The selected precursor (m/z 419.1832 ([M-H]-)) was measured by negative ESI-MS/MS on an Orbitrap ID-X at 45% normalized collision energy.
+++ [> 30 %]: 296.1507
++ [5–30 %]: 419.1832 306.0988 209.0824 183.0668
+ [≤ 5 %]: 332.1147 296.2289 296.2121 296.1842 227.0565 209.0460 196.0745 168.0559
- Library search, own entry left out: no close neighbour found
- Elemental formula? C22H24N6O3
- Neutral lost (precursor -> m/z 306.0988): C6H11NO
- Canonical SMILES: Nc1c(C(=O)NCc2ccco2)c2nc3ccccc3nc2n1CCN1CCOCC1
